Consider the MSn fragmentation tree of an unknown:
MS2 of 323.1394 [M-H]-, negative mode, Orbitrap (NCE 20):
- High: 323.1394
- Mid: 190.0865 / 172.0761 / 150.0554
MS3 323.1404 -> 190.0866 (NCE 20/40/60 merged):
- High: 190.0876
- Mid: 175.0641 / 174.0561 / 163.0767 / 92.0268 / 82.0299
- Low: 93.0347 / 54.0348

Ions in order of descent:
C19H19N2O3- -(C8H7NO)-> C11H12NO2-
formula	C19H20N2O3
smiles	COc1cccc(C(=O)NC2CCC(=O)NC2c2ccccc2)c1
